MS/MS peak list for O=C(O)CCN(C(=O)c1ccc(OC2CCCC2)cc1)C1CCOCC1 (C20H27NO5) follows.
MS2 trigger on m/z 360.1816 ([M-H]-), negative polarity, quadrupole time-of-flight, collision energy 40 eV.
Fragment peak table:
92.027 12
93.035 5
120.022 49
135.032 2
161.097 23
174.057 5
190.051 4
218.082 9
219.090 31
288.161 100
